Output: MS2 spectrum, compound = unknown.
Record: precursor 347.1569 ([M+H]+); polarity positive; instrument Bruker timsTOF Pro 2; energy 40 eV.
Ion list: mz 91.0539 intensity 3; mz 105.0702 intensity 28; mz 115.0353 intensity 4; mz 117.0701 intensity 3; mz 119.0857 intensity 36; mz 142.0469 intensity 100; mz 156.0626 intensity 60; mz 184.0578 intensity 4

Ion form [M+H]+; neutral M computed as 347.1569 - 1.0073 = 346.1496.
65 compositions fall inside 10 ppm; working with C19H20F2N2O2 (+1.0 ppm; RDBE 10).
MS2 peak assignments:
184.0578 C9H8F2NO+, loss of C10H13NO
156.0626 C8H8F2N+, loss of C11H13NO2
142.0469 C7H6F2N+, loss of C12H15NO2
119.0857 C9H11+, loss of C10H10F2N2O2
105.0702 C8H9+, loss of C11H12F2N2O2
Here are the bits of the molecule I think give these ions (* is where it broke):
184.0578 *C(C(=O)NC)c1ccc(F)c(F)c1
142.0469 *NC(*)c1ccc(F)c(F)c1
119.0857 *CCc1ccccc1C
105.0702 *Cc1ccccc1C
Identity: N-[(3,4-difluorophenyl)(methylcarbamoyl)methyl]-3-(2-methylphenyl)propanamide, C19H20F2N2O2, structure CNC(=O)C(NC(=O)CCc1ccccc1C)c1ccc(F)c(F)c1.
